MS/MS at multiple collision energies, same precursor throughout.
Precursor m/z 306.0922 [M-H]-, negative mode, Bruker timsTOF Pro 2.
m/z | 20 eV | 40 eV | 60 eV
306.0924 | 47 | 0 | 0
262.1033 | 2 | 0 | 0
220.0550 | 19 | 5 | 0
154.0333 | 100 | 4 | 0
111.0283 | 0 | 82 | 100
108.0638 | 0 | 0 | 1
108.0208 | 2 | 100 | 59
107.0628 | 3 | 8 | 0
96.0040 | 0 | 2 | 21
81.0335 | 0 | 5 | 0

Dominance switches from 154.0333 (C7H8NOS-) to 111.0283 (C6H7S-) across the collision energy range.
- Write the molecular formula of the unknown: C14H17N3O3S
- Any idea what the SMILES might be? N(C(=O)c1cc(C)c(C)s1)c1ccn(C(C)(C)C(=O)O)n1
- Name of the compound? 2-[3-(4,5-dimethylthiophene-2-amido)-1H-pyrazol-1-yl]-2-methylpropanoic acid
